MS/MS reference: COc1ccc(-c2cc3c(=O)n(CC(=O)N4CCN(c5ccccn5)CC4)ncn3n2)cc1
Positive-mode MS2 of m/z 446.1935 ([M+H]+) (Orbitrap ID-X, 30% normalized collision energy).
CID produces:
| m/z | rel. int. | ion |
|---|---|---|
| 255.0875 | 100 | C13H11N4O2+ |
| 164.1182 | 42 | C9H14N3+ |
| 283.0828 | 16 | C14H11N4O3+ |
| 446.1924 | 6 | C23H24N7O3+ |
| 121.0759 | 4 | C7H9N2+ |
| 101.1072 | 3 | C5H13N2+ |
